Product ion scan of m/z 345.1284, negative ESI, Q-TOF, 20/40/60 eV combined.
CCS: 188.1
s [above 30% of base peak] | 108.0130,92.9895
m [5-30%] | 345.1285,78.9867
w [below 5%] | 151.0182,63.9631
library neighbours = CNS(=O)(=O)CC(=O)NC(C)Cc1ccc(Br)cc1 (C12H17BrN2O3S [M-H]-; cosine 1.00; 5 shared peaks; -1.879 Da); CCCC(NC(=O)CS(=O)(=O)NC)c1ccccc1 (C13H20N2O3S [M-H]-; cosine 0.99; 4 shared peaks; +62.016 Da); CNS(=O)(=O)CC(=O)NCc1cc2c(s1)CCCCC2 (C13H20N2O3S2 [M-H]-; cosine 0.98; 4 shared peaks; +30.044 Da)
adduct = [M-H]-
neutral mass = 346.1351
candidate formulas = C11H28ClN4O2PS (-0.7 ppm), C18H22N2O3S (+1.6 ppm), C9H23ClN6O6 (-3.1 ppm), C15H21ClF2N4O (-4.4 ppm), C12H23N6O2PS (+4.6 ppm); 79 CHNOPSFCl formulas within 10 ppm
formula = C18H22N2O3S
fragments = 108.0130 C2H6NO2S-; 92.9895 CH3NO2S-; 78.9867 CH3O2S-; 63.9631 O2S-
groups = amide; sulfonamide; benzene ring
smiles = CNS(=O)(=O)CC(=O)NC(C)Cc1ccc(-c2ccccc2)cc1
